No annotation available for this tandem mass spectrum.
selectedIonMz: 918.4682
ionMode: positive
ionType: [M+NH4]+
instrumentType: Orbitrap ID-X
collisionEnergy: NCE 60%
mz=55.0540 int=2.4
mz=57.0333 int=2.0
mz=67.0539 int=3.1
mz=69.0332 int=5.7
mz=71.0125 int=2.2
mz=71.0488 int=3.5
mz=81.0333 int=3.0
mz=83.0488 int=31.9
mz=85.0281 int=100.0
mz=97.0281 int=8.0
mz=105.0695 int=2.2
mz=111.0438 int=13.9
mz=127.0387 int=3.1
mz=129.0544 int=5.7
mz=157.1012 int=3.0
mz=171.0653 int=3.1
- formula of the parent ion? C44H72NO19+
- m/z 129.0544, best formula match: C6H9O3+
- Lost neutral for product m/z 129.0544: C38H63NO16
- Top-ranked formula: C44H68O19
- Class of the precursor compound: Lipids and lipid-like molecules > Steroids and steroid derivatives > Steroid lactones
- Natural-product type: Terpenoids / Steroids
- Structure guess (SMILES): COC1CC(OC2CCC3(C)C(CCC4C3CCC3(C)C(C5=CC(=O)OC5)C(OC(C)=O)CC43O)C2)OC(C)C1OC1OC(COC2OC(CO)C(O)C(O)C2O)C(O)C(O)C1O
